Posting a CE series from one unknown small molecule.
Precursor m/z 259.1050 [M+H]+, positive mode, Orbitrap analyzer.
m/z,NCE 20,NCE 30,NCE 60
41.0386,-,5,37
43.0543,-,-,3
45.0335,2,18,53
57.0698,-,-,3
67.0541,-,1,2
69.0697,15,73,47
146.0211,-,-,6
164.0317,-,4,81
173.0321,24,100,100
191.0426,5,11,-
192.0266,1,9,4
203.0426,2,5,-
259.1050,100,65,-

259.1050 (C12H14F3N2O+) is most intense at low collision energy but is overtaken by 173.0321 (C7H4F3N2+) at high collision energy.
Formula	C12H13F3N2O
Smiles	N1=C(c2ccc(C(F)(F)F)cn2)OCC1C(C)C
